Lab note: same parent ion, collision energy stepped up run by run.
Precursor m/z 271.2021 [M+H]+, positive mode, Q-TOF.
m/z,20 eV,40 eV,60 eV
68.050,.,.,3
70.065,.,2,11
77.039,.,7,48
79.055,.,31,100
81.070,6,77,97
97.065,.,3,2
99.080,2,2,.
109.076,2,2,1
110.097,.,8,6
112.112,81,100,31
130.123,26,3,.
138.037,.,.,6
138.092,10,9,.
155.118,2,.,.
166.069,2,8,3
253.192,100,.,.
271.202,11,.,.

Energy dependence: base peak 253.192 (C14H25N2O2+) at low CE -> 79.055 (C6H7+) at high CE.
FRAGMENTS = 253.192 C14H25N2O2+, 138.092 C8H12NO+, 130.123 C7H16NO+, 112.112 C7H14N+, 81.070 C6H9+, 79.055 C6H7+, 70.065 C4H8N+
FORMULA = C14H26N2O3
SMILES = CN(CC1(O)CCCC1)C(=O)NC1CCCOCC1
